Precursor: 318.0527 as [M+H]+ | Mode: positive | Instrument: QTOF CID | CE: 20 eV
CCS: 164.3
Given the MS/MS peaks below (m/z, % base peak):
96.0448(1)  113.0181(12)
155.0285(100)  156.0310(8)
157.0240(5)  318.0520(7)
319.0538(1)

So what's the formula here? C12H10F3N3O2S
What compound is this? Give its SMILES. CC(=O)Nc1nc(Cn2cccc(C(F)(F)F)c2=O)cs1
